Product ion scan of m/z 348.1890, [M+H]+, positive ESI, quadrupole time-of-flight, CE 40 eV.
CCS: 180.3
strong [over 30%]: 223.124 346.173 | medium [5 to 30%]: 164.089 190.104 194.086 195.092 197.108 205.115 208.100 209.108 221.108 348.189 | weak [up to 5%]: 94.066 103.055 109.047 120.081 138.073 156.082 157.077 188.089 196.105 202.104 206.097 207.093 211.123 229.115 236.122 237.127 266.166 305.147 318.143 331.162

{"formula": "C19H23F2N3O", "smiles": "FC(F)COCCN1CCC(c2nccc(-c3ccccc3)n2)CC1"}
